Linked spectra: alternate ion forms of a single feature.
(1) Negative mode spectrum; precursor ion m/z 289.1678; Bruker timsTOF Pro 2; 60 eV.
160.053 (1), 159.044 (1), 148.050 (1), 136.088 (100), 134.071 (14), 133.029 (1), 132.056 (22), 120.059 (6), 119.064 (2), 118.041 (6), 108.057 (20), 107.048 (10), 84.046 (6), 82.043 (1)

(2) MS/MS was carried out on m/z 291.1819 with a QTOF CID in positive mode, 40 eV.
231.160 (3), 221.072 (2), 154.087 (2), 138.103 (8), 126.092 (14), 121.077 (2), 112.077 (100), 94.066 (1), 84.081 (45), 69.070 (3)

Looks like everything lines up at 290.1751 from 289.1678 as [M-H]-; 290.1746 from 291.1819 as [M+H]+ neutral.
formula	C15H22N4O2
fragments	from the [M-H]- precursor, 136.088 C7H10N3-, 134.071 C7H8N3-, 132.056 C7H6N3-, 108.057 C5H6N3-, 84.046 C4H6NO-
smiles	CC(=O)N1CCCC(C(=O)Nc2nccnc2C(C)C)C1
